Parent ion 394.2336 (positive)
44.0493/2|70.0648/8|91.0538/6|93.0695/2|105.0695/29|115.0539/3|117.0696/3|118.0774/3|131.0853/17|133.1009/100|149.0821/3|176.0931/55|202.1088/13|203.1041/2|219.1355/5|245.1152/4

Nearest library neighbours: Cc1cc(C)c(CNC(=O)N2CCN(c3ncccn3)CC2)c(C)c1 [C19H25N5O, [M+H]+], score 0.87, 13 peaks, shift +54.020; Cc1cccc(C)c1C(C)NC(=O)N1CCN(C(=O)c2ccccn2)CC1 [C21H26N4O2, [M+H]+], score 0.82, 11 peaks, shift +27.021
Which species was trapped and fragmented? [M+H]+
Which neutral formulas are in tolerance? C18H33F2N3O2S (+0.4 ppm), C23H36ClNS (+1.6 ppm), C13H28F5N7O (-3.1 ppm), C21H27N7O (-3.5 ppm), C18H36NO6P (-4.3 ppm); 25 CHNOPSFCl formulas within 5 ppm
Elemental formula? C21H27N7O
Best-matching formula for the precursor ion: C21H28N7O+
Exercise: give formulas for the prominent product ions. 176.0931 C8H10N5+; 133.1009 C10H13+; 105.0695 C8H9+
Canonical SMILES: Cc1cc(C)cc(C(C)NC(=O)N2CCN(c3ncnc4c3cnn4C)CC2)c1
Instrument: Orbitrap ID-X
Which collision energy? NCE 60%
